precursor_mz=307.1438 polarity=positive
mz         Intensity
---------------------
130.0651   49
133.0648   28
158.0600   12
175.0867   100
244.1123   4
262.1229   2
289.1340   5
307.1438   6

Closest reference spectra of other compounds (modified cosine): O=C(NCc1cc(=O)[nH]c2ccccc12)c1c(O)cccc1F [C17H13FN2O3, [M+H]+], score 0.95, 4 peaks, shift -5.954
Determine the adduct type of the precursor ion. [M+H]+
Which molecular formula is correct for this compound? C19H18N2O2
Which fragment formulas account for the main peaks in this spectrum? 289.1340 C19H17N2O+, 175.0867 C10H11N2O+, 158.0600 C10H8NO+, 133.0648 C9H9O+, 130.0651 C9H8N+
SMILES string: O=C(Cc1c[nH]c2ccccc12)NC1c2ccccc2CC1O
State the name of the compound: N-[(1R,2S)-2-hydroxy-2,3-dihydro-1H-inden-1-yl]-2-(1H-indol-3-yl)acetamide
Instrument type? Orbitrap ID-X
CE: 15% (normalized)
